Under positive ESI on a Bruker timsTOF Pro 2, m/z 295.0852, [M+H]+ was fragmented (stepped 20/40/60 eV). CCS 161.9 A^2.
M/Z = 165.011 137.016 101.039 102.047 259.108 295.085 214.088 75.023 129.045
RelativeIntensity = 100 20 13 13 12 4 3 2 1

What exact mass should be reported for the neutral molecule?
294.0771
Assign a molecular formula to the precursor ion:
C14H16ClN2O3+
Determine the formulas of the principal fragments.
165.011 C9H6ClO+, 137.016 C8H6Cl+, 101.039 C8H5+
What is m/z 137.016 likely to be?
C8H6Cl+
Loss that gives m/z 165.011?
C5H10N2O2
Proposed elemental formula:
C14H15ClN2O3
Anyone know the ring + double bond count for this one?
8
Which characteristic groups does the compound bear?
amide; alcohol; tertiary amine; benzene ring; pyrrolidine; furan; aryl chloride
Assigned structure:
NC(=O)C1CC(O)CN1Cc1c(Cl)oc2ccccc12
